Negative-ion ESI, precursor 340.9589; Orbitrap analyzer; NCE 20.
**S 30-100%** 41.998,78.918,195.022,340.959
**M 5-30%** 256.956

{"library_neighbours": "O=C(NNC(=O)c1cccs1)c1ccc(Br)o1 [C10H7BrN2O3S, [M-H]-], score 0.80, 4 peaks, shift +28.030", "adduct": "[M-H]-", "neutral_mass": "341.9674", "formula": "C12H11BrN2O3S", "groups": "amide; furan; thiophene; aryl bromide", "smiles": "O=C(NCCNC(=O)c1cccs1)c1ccc(Br)o1"}
